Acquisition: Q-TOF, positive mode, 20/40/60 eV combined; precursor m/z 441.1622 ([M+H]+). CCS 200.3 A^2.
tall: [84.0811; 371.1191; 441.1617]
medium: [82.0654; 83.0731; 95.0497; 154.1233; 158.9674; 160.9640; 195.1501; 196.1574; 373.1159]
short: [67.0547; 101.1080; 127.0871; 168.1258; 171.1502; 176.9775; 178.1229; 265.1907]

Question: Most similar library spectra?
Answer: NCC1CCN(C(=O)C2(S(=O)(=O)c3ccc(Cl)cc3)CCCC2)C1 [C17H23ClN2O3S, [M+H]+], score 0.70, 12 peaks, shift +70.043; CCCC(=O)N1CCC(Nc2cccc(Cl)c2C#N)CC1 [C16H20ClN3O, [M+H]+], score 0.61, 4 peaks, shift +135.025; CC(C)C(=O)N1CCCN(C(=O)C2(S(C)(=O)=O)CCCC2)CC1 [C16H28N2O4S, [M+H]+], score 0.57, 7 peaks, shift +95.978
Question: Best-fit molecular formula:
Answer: C21H29ClN2O4S
Question: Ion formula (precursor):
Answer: C21H30ClN2O4S+
Question: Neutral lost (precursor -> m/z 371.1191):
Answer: C4H6O
Question: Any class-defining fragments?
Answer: 84.0811 = tetrahydropyridinium (piperidine type)
Question: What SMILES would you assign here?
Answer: CC(C)C(=O)N1CCC(NC(=O)C2(S(=O)(=O)c3ccc(Cl)cc3)CCCC2)CC1
